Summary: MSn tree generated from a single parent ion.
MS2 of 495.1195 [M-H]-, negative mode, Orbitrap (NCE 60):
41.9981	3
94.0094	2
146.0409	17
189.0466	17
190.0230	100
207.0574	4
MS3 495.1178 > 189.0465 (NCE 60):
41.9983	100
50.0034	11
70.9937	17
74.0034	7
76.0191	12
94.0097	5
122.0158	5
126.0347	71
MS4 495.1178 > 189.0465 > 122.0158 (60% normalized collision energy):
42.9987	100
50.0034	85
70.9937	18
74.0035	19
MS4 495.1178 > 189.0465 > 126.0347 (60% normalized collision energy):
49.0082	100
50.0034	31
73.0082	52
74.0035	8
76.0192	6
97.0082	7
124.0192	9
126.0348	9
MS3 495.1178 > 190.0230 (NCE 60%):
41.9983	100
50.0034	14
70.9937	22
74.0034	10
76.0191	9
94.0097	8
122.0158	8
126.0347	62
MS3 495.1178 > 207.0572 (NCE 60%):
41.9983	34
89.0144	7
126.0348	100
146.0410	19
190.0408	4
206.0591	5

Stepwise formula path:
C24H15F4N6O2- -(C14H9F3N4O)-> C10H6FN2O- -(CH2FNO)-> C9H4N-
C24H15F4N6O2- -(C18H12FN3O)-> C6H3F3N3O-
formula	C24H16F4N6O2
smiles	Cc1c(NC(=O)c2cc(C(N)=O)nc3cc(F)ccc23)c(C(F)(F)F)nn1Cc1ccc(C#N)cc1
